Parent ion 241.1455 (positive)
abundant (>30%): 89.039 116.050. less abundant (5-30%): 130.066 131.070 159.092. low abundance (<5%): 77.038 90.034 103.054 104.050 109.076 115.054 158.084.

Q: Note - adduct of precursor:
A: [M+H]+
Q: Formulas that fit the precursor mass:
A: C11H17FN4O (-1.7 ppm), C14H16N4 (+3.0 ppm), C6H20N6O2S (+5.7 ppm); 10 CHNOPSFCl formulas within 10 ppm
Q: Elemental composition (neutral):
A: C14H16N4
Q: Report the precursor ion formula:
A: C14H17N4+
Q: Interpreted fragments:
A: 159.092 C10H11N2+; 158.084 C10H10N2+; 130.066 C9H8N+; 116.050 C8H6N+; 89.039 C7H5+
Q: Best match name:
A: 2-({[2-(4-methyl-1H-pyrazol-1-yl)ethyl]amino}methyl)benzonitrile
Q: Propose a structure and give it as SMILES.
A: Cc1cnn(CCNCc2ccccc2C#N)c1
Q: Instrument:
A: Bruker timsTOF Pro 2
Q: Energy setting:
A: 60 eV
Q: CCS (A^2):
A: 153.5
